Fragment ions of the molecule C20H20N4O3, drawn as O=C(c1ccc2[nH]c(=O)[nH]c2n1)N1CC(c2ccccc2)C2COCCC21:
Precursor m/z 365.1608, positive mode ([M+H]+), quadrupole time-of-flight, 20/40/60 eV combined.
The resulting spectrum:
365.1615:62[C20H21N4O3+] 204.1392:9[C13H18NO+] 191.0567:32[C8H7N4O2+] 162.0302:87[C7H4N3O2+] 152.0460:9 134.0355:100[C6H4N3O+] 107.0244:6 106.0406:6[C5H4N3+]
Collision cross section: 192.2
